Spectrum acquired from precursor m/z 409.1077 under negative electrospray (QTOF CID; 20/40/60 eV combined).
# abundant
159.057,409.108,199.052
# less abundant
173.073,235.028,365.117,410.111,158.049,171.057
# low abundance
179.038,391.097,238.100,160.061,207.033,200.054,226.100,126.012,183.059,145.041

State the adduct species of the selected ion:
[M-H]-
Which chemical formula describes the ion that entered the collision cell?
C21H18ClN4O3-
Peak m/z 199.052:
C11H7N2O2-
For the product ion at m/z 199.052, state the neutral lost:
C10H11ClN2O
Best-fit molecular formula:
C21H19ClN4O3
Hydrogen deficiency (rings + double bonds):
14
Functional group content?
amide; lactam; benzene ring; pyrimidine; aryl chloride
Translate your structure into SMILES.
Cc1nc2ccccc2c(=O)n1CC(=O)NC1CCN(c2ccc(Cl)cc2)C1=O
